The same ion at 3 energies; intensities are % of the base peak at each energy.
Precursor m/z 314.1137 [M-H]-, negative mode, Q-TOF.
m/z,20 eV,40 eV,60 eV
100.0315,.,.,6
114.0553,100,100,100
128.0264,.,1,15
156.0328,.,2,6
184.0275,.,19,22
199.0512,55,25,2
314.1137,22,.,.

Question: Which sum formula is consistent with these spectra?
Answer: C16H17N3O4
Question: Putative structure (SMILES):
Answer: Cn1nc(CC(=O)N2CCCC2C(=O)O)c2ccccc2c1=O
